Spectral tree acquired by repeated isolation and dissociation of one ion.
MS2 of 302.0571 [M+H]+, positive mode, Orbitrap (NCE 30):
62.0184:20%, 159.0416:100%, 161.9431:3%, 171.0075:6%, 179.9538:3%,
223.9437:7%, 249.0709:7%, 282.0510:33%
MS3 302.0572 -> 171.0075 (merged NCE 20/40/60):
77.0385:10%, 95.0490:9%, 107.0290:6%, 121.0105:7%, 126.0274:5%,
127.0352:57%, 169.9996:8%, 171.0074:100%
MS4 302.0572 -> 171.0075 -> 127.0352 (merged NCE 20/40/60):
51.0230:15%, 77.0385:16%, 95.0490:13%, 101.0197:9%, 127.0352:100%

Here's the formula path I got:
C12H11F3N3OS+ -(C4H6FN3O)-> C8H5F2S+ -(CS)-> C7H5F2+
Formula: C12H10F3N3OS
Smiles: Cc1n[nH]c(SCc2cccc(C(F)(F)F)c2)nc1=O
